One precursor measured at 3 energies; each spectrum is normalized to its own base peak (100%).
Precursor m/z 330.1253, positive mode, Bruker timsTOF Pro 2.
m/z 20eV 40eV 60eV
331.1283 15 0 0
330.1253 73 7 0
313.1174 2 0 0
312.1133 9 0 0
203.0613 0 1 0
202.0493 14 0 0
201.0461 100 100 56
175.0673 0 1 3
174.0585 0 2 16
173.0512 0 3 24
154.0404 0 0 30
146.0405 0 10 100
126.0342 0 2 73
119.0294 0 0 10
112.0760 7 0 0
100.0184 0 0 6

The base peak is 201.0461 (C11H6FN2O+) when the collision energy is low and 146.0405 (C9H5FN+) when it is high.
Name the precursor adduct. [M+H]+
Which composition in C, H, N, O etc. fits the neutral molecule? C17H16FN3O3
Predicted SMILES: OC(=O)C1CN(C(=O)c2ccc(-c3cncnc3)cc2F)CC1C
Library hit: rac-(3R,4R)-1-[2-fluoro-4-(pyrimidin-5-yl)benzoyl]-4-methylpyrrolidine-3-carboxylic acid
